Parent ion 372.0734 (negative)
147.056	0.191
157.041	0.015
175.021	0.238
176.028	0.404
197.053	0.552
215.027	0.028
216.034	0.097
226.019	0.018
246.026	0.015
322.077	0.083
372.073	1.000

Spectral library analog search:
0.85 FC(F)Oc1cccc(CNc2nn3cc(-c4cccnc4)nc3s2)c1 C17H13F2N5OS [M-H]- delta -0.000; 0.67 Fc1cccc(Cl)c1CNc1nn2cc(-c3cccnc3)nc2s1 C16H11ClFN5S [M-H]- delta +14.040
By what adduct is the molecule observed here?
[M-H]-
Calc. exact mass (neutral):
373.0809
Formulas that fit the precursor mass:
C7H17ClF4N7O2P (+0.2 ppm), C17H13F2N5OS (-0.6 ppm), C12H16FN7O2S2 (+4.2 ppm), C12H24NO6PS2 (+6.5 ppm), C8H16ClF4N5O5 (+8.2 ppm); 137 CHNOPSFCl formulas within 10 ppm
What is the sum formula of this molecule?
C17H13F2N5OS
Formula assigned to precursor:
C17H12F2N5OS-
Output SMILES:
FC(F)Oc1ccccc1CNc1nn2cc(-c3cccnc3)nc2s1
MS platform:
Bruker timsTOF Pro 2
CE:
20 eV
Collision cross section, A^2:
185.8
